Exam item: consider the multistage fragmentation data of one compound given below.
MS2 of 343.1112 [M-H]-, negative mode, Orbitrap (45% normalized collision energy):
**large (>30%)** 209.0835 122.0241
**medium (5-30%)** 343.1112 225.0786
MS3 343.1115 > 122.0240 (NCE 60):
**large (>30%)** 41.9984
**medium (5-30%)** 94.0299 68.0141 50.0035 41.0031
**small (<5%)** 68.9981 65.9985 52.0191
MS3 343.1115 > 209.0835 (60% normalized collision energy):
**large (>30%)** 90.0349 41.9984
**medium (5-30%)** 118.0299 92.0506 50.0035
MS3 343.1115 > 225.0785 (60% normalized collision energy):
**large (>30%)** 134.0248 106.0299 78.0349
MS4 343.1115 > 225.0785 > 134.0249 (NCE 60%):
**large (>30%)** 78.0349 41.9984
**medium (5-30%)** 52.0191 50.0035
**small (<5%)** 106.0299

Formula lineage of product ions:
C18H19N2O3S- -(C4H8NO2S)-> C14H11NO-
FORMULA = C18H20N2O3S
SMILES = Cc1cccc(C(=O)Nc2ccc(S(=O)(=O)N3CCCC3)cc2)c1
